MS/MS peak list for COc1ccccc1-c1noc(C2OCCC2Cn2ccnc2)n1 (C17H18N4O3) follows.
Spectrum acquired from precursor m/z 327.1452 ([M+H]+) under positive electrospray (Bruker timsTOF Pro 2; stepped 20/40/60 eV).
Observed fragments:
m/z 327.145:78 (C17H19N4O3+)|294.123:8 (C17H16N3O2+)|259.108:63 (C14H15N2O3+)|175.051:10 (C9H7N2O2+)|161.072:100 (C9H9N2O+)|151.087:13 (C8H11N2O+)|149.071:6 (C8H9N2O+)|146.048:4 (C8H6N2O+)|134.054:6|132.045:5 (C8H6NO+)|122.060:4 (C7H8NO+)|120.045:32 (C7H6NO+)|97.040:4 (C4H5N2O+)|93.033:6 (C6H5O+)|83.049:5 (C5H7O+)|77.039:8 (C6H5+).
Ion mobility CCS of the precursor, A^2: 168.5
